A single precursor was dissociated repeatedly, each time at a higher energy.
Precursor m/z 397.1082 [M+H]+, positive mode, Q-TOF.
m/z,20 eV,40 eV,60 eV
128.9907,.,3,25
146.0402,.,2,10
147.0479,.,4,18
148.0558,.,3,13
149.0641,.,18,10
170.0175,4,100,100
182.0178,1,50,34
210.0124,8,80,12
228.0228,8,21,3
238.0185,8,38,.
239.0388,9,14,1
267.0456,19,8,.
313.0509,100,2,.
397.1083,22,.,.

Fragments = 313.0509 C12H11ClFN4O3+; 238.0185 C10H6ClFN3O+; 128.9907 C6H3ClF+
Formula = C17H18ClFN4O4
Smiles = c1(C(=O)N(CC(=O)O)C2CCOCC2)nnn(-c2ccc(F)c(Cl)c2)c1C
